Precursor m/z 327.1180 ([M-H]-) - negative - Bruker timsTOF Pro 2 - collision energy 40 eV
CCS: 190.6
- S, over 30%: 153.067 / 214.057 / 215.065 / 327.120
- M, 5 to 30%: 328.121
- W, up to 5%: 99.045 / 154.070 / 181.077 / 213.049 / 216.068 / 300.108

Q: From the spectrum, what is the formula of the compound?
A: C18H20N2O2S
Q: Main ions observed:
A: 215.065 C12H11N2S-, 214.057 C12H10N2S-, 213.049 C12H9N2S-
Q: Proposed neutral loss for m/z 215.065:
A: C6H8O2
Q: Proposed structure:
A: C1(C(=O)Nc2nc(-c3ccc4c(c3)CCC4)cs2)CCCOC1
Q: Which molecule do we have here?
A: N-[4-(2,3-dihydro-1H-inden-5-yl)-1,3-thiazol-2-yl]oxane-3-carboxamide
